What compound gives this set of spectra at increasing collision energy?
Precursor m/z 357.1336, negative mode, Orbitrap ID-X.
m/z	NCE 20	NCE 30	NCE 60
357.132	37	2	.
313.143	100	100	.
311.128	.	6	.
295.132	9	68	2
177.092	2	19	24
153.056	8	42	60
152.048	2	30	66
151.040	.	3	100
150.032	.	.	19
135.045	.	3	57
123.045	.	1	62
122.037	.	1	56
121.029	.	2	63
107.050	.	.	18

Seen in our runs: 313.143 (C19H21O4-) tops the low-energy scan, 151.040 (C8H7O3-) tops the high-energy scan.
1. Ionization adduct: [M-H]-
2. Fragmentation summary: 313.143 C19H21O4-; 177.092 C11H13O2-; 153.056 C8H9O3-; 152.048 C8H8O3-; 151.040 C8H7O3-; 150.032 C8H6O3-; 135.045 C8H7O2-; 123.045 C7H7O2-
3. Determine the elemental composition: C20H22O6
4. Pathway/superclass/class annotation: Polyketides; Diphenyl ethers (DPEs)
5. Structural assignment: CC(C)=CCc1ccc(Oc2c(O)cc(C)cc2CO)c(C(=O)O)c1O
6. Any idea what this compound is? 2-Hydroxy-6-[2-hydroxy-6-(hydroxymethyl)-4-methyl-phenoxy]-3-(3-methylbut-2-enyl)benzoic acid
